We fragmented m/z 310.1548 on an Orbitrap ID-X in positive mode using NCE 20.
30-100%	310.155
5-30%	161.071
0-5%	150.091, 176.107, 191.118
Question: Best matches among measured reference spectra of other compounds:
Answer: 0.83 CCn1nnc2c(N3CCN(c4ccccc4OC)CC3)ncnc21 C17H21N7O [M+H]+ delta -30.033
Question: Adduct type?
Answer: [M+H]+
Question: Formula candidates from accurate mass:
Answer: C8H17F2N9O2 (+0.6 ppm), C18H19N3O2 (-0.7 ppm), C10H23N5O4S (+1.5 ppm), C11H19N9S (-2.9 ppm); 14 CHNOPSFCl formulas within 5 ppm
Question: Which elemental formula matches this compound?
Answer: C18H19N3O2
Question: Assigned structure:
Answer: COc1ccccc1N1CCN(c2nc3ccccc3o2)CC1
